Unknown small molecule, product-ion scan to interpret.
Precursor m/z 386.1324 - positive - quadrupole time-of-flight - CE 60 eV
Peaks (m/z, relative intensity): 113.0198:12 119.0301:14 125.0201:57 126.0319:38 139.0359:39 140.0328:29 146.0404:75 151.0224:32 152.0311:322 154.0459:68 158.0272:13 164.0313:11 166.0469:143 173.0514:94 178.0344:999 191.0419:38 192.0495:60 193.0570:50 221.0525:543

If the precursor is [M+H]+, then M = 386.1324 - 1.0073 = 385.1251 Da.
10 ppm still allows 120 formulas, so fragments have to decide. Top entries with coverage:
C17H18F3N3O4 +0.5 ppm, 100%
C15H15N9O4 +1.1 ppm, 100%
C12H16FN9O5 -1.9 ppm, 100%
C20H17F2N3O3 +3.4 ppm, 100%
Explained-intensity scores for C20H17F2N3O3 and C15H15N9O4 are indistinguishable; the molecular formula is C20H17F2N3O3 (+3.4 ppm, RDBE 13).
Working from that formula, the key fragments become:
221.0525 C11H7F2N2O+, loss of C9H11NO2
193.0570 C10H7F2N2+, loss of C10H11NO3
192.0495 C10H6F2N2+, loss of C10H12NO3
191.0419 C10H5F2N2+, loss of C10H13NO3
178.0344 C9H4F2N2+, loss of C11H14NO3
173.0514 C10H6FN2+, loss of C10H12FNO3
Everything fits COc1ccc2c(c1)N(C(=O)c1cc(C)n(-c3ccc(F)cc3F)n1)CCO2, a C20H17F2N3O3 molecule.
